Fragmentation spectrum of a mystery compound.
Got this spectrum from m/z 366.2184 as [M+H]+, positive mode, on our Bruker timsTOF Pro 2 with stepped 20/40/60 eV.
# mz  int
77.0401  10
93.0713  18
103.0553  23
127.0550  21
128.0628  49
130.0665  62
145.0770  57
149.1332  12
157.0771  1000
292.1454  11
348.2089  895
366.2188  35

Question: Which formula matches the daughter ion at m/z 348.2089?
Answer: C22H26N3O+
Question: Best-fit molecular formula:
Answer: C22H27N3O2
Question: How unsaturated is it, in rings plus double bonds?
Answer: 11
Question: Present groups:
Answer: amide, alcohol, benzene ring, pyrazole
Question: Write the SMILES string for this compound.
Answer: O=C(CC12CC3CC(CC(O)(C3)C1)C2)NCc1ccc(-n2cccn2)cc1
